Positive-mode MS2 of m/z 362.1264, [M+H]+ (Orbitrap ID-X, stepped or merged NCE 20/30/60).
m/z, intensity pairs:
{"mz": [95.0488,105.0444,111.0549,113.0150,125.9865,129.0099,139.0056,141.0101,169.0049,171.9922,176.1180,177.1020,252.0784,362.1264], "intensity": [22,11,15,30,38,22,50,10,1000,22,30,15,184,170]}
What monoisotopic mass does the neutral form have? 361.1193. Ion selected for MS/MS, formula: C18H21ClN3O3+. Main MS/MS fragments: 252.0784 C13H15ClNO2+; 169.0049 C8H6ClO2+; 113.0150 C6H6Cl+. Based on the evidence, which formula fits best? C18H20ClN3O3. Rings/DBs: 10. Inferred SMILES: COc1ccc(Cl)cc1C(=O)N1CCC(COc2ccc(C)nn2)C1.
